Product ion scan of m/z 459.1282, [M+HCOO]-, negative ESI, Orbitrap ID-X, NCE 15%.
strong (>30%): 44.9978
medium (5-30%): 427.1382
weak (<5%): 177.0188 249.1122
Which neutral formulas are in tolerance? C19H14N10O2 (-0.3 ppm), C20H21F3O6 (+2.4 ppm), C22H22O8 (-3.6 ppm), C12H25F3N2O8S (+3.9 ppm); 99 CHNOPSFCl formulas within 5 ppm
Which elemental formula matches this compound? C22H22O8
Write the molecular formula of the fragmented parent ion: C23H23O10-
Peak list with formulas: 44.9978 CHO2-
State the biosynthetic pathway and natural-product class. Shikimates and Phenylpropanoids > Lignans
Identify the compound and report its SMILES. COc1cc(C2c3cc4c(cc3C(O)C3COC(=O)C23)OCO4)cc(OC)c1OC
Most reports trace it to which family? Berberidaceae
